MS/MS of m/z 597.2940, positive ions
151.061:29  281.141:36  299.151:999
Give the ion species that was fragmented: [2M+H]+. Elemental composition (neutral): C16H18N4O2. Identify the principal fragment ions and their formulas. 299.151 C16H19N4O2+; 281.141 C16H17N4O+. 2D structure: n1cn2c(n1)CN(C(=O)C1(O)CCc3ccccc3C1)CC2. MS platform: Bruker timsTOF Pro 2. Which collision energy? 40 eV. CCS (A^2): 232.2.
